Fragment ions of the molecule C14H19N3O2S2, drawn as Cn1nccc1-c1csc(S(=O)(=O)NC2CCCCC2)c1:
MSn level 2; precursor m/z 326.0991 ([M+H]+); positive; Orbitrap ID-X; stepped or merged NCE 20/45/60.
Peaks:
High, >30%: 164.0402; 165.0480; 326.0993. Mid, 5-30%: 55.0540; 83.0853; 163.0324; 244.0210. Low, <5%: 119.0602; 147.0790; 179.0274; 180.0590; 226.9944.
